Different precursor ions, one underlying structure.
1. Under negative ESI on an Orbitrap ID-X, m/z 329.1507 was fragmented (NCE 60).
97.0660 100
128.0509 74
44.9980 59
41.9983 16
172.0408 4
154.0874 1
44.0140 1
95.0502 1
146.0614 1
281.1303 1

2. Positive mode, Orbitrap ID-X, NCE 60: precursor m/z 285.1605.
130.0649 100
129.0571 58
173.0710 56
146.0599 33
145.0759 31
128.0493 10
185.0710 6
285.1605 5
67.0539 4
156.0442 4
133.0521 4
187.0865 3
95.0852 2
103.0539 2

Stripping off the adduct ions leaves 284.1525 from 329.1507 as [M+HCOO]-, 284.1532 from 285.1605 as [M+H]+.
What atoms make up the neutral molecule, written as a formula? C17H20N2O2
Key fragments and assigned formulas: from the [M+HCOO]- precursor, 128.0509 C9H6N-; 97.0660 C6H9O-; 41.9983 CNO-
Top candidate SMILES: c1ccc2c(C(=O)NCC3(CO)CCCC3)ccnc2c1
